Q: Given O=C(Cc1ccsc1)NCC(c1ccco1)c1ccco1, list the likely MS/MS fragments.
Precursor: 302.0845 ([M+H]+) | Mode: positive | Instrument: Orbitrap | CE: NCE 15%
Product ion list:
161.060;1000, 142.032;424, 110.060;119, 234.059;106, 125.006;58, 93.033;46, 97.011;32, 302.085;24
